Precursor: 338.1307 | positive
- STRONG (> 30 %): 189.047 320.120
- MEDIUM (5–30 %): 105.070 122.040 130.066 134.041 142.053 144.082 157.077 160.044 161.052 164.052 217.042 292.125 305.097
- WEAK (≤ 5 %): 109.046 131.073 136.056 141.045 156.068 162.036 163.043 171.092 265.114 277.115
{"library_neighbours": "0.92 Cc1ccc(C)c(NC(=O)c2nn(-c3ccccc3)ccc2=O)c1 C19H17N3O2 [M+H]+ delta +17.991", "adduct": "[M+H]+", "candidate_formulas": "C19H16FN3O2 (+2.3 ppm), C22H15N3O (+5.7 ppm), C16H17F6N (-9.2 ppm); 63 CHNOPSFCl formulas within 10 ppm", "formula": "C19H16FN3O2", "neutral_losses": "H2O (water) to 320.120", "rdbe": "13", "groups": "amide; benzene ring; aryl fluoride", "smiles": "Cc1cccc(C)c1NC(=O)c1nn(-c2ccc(F)cc2)ccc1=O", "name": "N-(2,6-dimethylphenyl)-1-(4-fluorophenyl)-4-oxo-1,4-dihydropyridazine-3-carboxamide", "instrument": "Bruker timsTOF Pro 2", "collision_energy": "40 eV", "ccs": "181.6"}
